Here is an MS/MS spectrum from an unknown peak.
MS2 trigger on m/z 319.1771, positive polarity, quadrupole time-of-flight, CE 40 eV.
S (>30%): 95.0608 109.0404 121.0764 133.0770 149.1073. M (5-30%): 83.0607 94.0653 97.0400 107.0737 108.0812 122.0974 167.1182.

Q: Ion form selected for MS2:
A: [M+H]+
Q: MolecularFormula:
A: C16H22N4O3
Q: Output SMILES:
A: CCc1onc(C)c1NC(=O)C1CCCOC1c1cnn(C)c1
